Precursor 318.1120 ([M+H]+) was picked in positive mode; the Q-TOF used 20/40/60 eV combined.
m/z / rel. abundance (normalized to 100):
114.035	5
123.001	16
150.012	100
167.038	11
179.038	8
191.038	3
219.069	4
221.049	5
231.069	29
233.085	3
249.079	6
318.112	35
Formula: C15H16ClN5O
Smiles: N#Cc1cc(Cl)ccc1CN1CCC(O)(Cn2ccnn2)C1
